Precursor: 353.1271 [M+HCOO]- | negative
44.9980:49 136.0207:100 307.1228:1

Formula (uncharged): C14H17FN4O3. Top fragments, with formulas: 136.0207 C7H3FNO-. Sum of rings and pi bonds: 8. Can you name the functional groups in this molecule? primary amine, urea, benzene ring, morpholine, aryl fluoride. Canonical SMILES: C(NC(=O)N1CCOC(CN)C1)c1noc2ccc(F)cc12. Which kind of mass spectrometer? Orbitrap ID-X. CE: 20% (normalized).
